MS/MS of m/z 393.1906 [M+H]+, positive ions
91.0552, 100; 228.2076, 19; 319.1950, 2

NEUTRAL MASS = 392.1848
CANDIDATE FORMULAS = C22H24N4O3 (-3.9 ppm), C10H30ClN8O4P (+4.4 ppm), C11H29FN6O6S (-5.1 ppm); 96 CHNOPSFCl formulas within 10 ppm
FORMULA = C22H24N4O3
FRAGMENTS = 91.0552 C7H7+
SMILES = CC(=O)NCc1ccc(-c2nc(C3CN(Cc4ccccc4)CCO3)no2)cc1
INSTRUMENT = Bruker timsTOF Pro 2
COLLISION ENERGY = 60 eV
CCS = 211.4
